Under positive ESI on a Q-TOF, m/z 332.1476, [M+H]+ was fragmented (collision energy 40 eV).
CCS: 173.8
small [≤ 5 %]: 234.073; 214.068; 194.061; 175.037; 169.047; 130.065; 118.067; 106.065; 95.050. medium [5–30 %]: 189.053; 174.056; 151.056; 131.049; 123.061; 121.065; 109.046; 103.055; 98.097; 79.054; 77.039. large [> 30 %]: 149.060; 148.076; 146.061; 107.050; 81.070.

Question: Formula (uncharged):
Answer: C16H20F3NO3
Question: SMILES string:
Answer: O=C(CCc1ccccc1OC(F)(F)F)NC1CCC(O)CC1
